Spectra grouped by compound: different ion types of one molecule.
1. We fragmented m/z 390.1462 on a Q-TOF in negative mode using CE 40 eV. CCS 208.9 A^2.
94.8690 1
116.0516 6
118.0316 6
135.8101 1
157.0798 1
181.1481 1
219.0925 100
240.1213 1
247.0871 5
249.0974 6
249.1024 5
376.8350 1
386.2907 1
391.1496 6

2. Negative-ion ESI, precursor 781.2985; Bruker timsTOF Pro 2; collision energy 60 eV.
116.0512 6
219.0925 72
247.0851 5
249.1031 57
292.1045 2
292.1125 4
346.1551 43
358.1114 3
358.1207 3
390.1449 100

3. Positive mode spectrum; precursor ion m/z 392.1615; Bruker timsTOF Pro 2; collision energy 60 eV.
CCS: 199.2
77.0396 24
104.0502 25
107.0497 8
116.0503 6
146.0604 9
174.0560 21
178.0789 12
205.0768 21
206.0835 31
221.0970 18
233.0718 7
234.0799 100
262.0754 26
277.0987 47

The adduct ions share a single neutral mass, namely 391.1535 from 390.1462 as [M-H]-, 391.1529 from 781.2985 as [2M-H]-, 391.1542 from 392.1615 as [M+H]+.
Neutral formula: C22H21N3O4. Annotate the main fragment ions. from the [M+H]+ precursor, 277.0987 C17H13N2O2+, 262.0754 C16H10N2O2+, 205.0768 C14H9N2+, 107.0497 C7H7O+, 77.0396 C6H5+. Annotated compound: 1-[3-(3-methoxyphenyl)-1-phenyl-1H-pyrazole-4-carbonyl]pyrrolidine-3-carboxylic acid. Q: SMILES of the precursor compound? n1(-c2ccccc2)cc(C(=O)N2CCC(C(=O)O)C2)c(-c2cccc(OC)c2)n1.
